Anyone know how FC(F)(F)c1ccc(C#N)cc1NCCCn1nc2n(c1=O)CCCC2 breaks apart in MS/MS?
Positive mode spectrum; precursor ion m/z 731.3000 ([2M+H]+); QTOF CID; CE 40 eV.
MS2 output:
-----
• 180.1134 : 30% C9H14N3O+
• 207.0732 : 2% C11H9F2N2+
• 346.1477 : 100% C17H18F2N5O+
-----
